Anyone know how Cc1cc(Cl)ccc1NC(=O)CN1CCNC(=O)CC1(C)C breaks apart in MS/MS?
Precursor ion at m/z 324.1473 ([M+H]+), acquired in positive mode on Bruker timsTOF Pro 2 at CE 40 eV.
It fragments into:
70.065 -- 9 = C4H8N+;
72.044 -- 4 = C3H6NO+;
82.065 -- 7 = C5H8N+;
83.049 -- 29 = C5H7O+;
86.060 -- 30 = C4H8NO+;
99.055 -- 17 = C4H7N2O+;
126.092 -- 100 = C7H12NO+;
225.079 -- 2 = C11H14ClN2O+;
239.094 -- 3 = C12H16ClN2O+
